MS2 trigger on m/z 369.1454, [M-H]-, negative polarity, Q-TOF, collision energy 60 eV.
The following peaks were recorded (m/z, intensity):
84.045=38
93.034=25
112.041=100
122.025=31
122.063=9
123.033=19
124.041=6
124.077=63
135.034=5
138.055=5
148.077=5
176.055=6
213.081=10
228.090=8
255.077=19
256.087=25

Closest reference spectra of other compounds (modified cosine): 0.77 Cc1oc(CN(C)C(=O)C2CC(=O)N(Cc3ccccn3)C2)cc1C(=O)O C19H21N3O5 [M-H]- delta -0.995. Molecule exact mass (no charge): 370.1529. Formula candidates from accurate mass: C20H22N2O5 (-0.5 ppm), C17H23FN2O6 (-3.6 ppm), C13H27N2O8P (+5.9 ppm), C10H20F6N6O2 (-6.8 ppm); 89 CHNOPSFCl formulas within 10 ppm. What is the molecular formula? C20H22N2O5. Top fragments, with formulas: 255.077 C14H11N2O3-, 213.081 C13H11NO2-, 124.077 C7H10NO-, 123.033 C6H5NO2-, 122.025 C6H4NO2-, 112.041 C5H6NO2-, 93.034 C6H5O-, 84.045 C4H6NO-. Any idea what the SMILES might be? Cc1oc(CN(C)C(=O)C2CC(=O)N(Cc3ccccc3)C2)cc1C(=O)O. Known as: 5-{[1-(1-benzyl-5-oxopyrrolidin-3-yl)-N-methylformamido]methyl}-2-methylfuran-3-carboxylic acid.
